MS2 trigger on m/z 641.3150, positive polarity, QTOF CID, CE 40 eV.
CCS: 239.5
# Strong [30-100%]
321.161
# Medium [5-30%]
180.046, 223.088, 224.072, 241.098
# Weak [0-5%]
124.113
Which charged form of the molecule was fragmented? [2M+H]+. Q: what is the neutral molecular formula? C17H21FN2O3. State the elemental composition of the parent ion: C34H43F2N4O6+. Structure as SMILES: C1CCC2C(C1)OCCN2C(=O)c1cc(NC(C)=O)ccc1F.
